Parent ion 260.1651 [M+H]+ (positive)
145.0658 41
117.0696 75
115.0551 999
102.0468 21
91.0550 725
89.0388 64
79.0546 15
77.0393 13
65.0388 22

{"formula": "C16H21NO2", "groups": "amide, alcohol, benzene ring, piperidine", "name": "[1-(3-cyclopropylbenzoyl)piperidin-4-yl]methanol", "smiles": "O=C(c1cccc(C2CC2)c1)N1CCC(CO)CC1", "instrument": "Bruker timsTOF Pro 2", "collision_energy": "60 eV", "ccs": "165.2"}
